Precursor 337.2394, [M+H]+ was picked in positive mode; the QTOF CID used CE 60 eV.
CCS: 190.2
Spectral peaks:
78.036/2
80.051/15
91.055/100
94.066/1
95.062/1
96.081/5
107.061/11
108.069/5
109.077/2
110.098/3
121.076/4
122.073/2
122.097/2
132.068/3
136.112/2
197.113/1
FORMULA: C21H28N4
SMILES: Nc1cc(CN2CCC3C(CCCN3Cc3ccccc3)C2)ccn1
NAME: 4-[(1-benzyl-decahydro-1,6-naphthyridin-6-yl)methyl]pyridin-2-amine
